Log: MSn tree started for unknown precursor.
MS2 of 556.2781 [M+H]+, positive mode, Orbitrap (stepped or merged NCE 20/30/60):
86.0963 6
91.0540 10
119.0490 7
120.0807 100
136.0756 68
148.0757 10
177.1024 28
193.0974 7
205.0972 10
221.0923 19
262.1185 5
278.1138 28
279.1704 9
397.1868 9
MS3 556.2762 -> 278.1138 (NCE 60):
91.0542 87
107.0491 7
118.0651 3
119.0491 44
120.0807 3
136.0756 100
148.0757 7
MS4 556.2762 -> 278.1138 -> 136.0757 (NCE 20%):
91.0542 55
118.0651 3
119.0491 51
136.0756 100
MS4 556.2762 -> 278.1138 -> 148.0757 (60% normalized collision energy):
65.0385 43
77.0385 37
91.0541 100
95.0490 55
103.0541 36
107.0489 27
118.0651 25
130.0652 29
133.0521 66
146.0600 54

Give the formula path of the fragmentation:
C28H38N5O7+ -(C15H22N2O3)-> C13H16N3O4+ -(C5H6N2O3)-> C8H10NO+
C28H38N5O7+ -(C15H22N2O3)-> C13H16N3O4+ -(C4H6N2O3)-> C9H10NO+
What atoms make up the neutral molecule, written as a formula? C28H37N5O7
Is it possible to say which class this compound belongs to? Amino acids, peptides, and analogues
npclassifier: Amino acids and Peptides / Small peptides / Tripeptides
SMILES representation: CC(C)CC(NC(=O)C(Cc1ccccc1)NC(=O)CNC(=O)CNC(=O)C(N)Cc1ccc(O)cc1)C(=O)O
Record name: Leu-enkephalin
Organisms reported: Mytilus edulis
